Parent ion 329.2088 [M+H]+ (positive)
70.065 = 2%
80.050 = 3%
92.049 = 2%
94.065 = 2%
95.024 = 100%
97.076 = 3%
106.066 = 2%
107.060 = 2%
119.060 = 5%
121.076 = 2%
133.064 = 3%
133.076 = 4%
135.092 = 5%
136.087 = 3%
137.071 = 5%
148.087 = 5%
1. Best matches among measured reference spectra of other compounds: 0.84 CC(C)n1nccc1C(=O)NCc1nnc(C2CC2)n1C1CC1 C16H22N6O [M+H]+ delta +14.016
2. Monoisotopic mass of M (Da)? 328.2012
3. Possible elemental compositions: C17H24N6O (+1.1 ppm), C15H29N4O2P (-3.9 ppm), C16H31F3OS (-9.9 ppm); 26 CHNOPSFCl formulas within 10 ppm
4. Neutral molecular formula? C17H24N6O
5. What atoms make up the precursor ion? C17H25N6O+
6. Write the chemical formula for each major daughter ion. 148.087 C8H10N3+, 137.071 C7H9N2O+, 135.092 C8H11N2+, 133.076 C8H9N2+, 119.060 C7H7N2+, 95.024 C4H3N2O+
7. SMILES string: CC(C)n1cc(C(=O)Nc2ccc(N3CCN(C)CC3)cn2)cn1
8. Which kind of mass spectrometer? Bruker timsTOF Pro 2
9. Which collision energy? 60 eV
10. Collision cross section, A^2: 188.4
